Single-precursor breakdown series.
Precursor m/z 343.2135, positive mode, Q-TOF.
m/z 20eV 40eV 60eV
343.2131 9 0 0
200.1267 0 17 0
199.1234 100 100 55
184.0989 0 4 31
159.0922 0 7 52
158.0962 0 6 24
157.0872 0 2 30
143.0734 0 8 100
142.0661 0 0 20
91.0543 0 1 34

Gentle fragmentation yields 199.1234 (C13H15N2+) as the main ion, while stronger fragmentation makes 143.0734 (C10H9N+) the main ion.
adduct: [M+H]+
fragments: 199.1234 C13H15N2+, 184.0989 C12H12N2+, 159.0922 C10H11N2+, 158.0962 C11H12N+, 157.0872 C11H11N+, 143.0734 C10H9N+, 142.0661 C10H8N+, 91.0543 C7H7+
formula: C19H26N4O2
smiles: c1cc(-n2nc(C)cc2C)ccc1C(C)NC(=O)C1CC(OC)CN1
